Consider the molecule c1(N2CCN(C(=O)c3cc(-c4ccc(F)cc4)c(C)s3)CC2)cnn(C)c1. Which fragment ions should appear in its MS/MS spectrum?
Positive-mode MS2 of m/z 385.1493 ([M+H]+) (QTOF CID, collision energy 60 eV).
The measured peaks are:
127.0550 (8), 133.0455 (4), 134.0531 (4), 146.0535 (11), 147.0614 (100), 171.0270 (6), 176.0098 (3, C10H5FS+), 189.0176 (4, C11H6FS+), 190.0251 (3, C11H7FS+), 191.0333 (6, C11H8FS+), 219.0284 (58, C12H8FOS+)
